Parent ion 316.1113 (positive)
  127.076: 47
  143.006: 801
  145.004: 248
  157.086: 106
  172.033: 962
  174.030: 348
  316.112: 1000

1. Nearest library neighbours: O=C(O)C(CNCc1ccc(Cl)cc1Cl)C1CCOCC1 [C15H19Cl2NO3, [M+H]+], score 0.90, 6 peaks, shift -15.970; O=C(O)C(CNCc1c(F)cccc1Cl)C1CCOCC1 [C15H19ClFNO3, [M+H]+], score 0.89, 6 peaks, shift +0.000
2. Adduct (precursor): [M+H]+
3. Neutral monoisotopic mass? 315.1037
4. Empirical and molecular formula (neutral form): C15H19ClFNO3
5. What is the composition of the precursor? C15H20ClFNO3+
6. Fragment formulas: 172.033 C8H8ClFN+, 157.086 C8H13O3+, 143.006 C7H5ClF+, 127.076 C7H11O2+
7. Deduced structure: O=C(O)C(CNCc1ccc(Cl)cc1F)C1CCOCC1
8. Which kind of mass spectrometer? Bruker timsTOF Pro 2
9. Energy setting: 20 eV
10. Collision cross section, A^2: 170.1
